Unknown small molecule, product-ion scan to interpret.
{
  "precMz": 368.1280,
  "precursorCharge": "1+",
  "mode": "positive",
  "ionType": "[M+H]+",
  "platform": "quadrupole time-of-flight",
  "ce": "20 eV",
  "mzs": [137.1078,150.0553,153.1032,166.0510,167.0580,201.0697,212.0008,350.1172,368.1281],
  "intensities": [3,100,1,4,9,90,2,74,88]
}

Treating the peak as [M+H]+ leaves a neutral of 368.1280 - 1.0073 = 367.1207 Da.
formula_candidates=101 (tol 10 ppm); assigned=C16H21N3O5S; error=+1.4 ppm; rdbe=8
Fragment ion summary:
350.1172 C16H20N3O4S+, loss of water (H2O)
167.0580 C8H9NO3+, loss of C8H13N2O2S
166.0510 C8H8NO3+, loss of C8H14N2O2S
150.0553 C8H8NO2+, loss of C8H14N2O3S
137.1078 C8H13N2+, loss of C8H9NO5S
Proposed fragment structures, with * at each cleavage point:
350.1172 *C(=O)c1ccc(OC)c(NS(=O)(=O)c2c(CC)nn(C)c2CC)c1
167.0580 *Nc1cc(C(=O)O)ccc1OC
166.0510 *Nc1cc(C(=O)O)ccc1OC
150.0553 *Nc1cc(C(*)=O)ccc1OC
Best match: CCc1nn(C)c(CC)c1S(=O)(=O)Nc1cc(C(=O)O)ccc1OC [C16H21N3O5S]
